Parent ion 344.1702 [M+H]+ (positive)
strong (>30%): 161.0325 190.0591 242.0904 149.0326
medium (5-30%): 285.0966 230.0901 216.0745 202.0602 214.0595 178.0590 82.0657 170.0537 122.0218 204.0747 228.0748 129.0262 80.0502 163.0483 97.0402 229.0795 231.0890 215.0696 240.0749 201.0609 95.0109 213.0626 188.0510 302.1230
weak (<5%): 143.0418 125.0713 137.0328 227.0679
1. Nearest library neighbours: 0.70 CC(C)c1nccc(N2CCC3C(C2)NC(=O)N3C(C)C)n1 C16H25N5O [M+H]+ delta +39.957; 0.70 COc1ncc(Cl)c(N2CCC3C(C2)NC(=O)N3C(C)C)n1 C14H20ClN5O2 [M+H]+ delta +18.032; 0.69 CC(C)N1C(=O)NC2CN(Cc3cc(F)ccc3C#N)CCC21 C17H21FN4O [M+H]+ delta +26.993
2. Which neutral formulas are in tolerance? C12H22ClN9O (-1.9 ppm), C15H20F3N5O (+2.7 ppm), C10H27ClN7O2P (-6.7 ppm); 41 CHNOPSFCl formulas within 10 ppm
3. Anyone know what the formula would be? C15H20F3N5O
4. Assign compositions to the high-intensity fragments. 285.0966 C12H12F3N4O+; 242.0904 C11H11F3N3+; 230.0901 C10H11F3N3+; 216.0745 C9H9F3N3+; 202.0602 C8H7F3N3+; 190.0591 C7H7F3N3+; 161.0325 C6H4F3N2+; 149.0326 C5H4F3N2+
5. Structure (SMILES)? Cc1nc(N2CCC3C(C2)NC(=O)N3C(C)C)cc(C(F)(F)F)n1
6. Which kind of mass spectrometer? Bruker timsTOF Pro 2
7. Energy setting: 60 eV
8. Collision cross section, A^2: 172.2
